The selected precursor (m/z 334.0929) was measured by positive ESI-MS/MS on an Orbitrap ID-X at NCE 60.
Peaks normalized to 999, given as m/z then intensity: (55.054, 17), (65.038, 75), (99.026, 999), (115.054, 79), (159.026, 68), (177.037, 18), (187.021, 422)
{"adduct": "[M+H]+", "neutral_mass": "333.0857", "precursor_ion": "C17H20NO2S2+", "fragments": "187.021 C11H7OS+, 159.026 C10H7S+, 99.026 C5H7S+, 65.038 C5H5+", "formula": "C17H19NO2S2", "rdbe": "9", "smiles": "COC1(CNC(=O)c2ccc(-c3ccsc3)cc2)CCSC1"}
